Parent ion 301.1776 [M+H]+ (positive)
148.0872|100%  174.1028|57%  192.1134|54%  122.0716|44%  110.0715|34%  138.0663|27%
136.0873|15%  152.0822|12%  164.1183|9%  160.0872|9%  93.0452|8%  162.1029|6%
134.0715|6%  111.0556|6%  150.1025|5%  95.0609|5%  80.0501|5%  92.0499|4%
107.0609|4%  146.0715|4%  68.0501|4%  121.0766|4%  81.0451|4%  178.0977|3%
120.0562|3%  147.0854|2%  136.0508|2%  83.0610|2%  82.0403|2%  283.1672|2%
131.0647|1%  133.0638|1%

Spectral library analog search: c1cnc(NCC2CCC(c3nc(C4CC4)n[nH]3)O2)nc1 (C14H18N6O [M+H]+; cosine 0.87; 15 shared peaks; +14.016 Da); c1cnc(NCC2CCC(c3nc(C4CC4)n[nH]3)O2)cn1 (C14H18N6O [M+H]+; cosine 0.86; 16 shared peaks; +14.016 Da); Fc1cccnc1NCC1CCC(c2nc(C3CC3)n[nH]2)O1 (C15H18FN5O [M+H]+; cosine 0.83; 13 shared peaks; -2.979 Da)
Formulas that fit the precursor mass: C17H23F3O (+0.7 ppm), C15H20N6O (+1.5 ppm), C12H26F2N2O2S (+6.7 ppm), C17H29ClS (+8.2 ppm), C8H25N6O4P (+9.4 ppm); 22 CHNOPSFCl formulas within 10 ppm
Molecular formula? C15H20N6O
What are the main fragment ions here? 192.1134 C10H14N3O+, 174.1028 C10H12N3+, 148.0872 C8H10N3+, 122.0716 C6H8N3+, 110.0715 C5H8N3+
Loss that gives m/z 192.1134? C5H7N3
Best-matching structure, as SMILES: C(Nc1nccc(C)n1)C1CCC(c2nc(C3CC3)n[nH]2)O1
Instrument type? Bruker timsTOF Pro 2
Which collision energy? 40 eV
CCS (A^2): 169.7
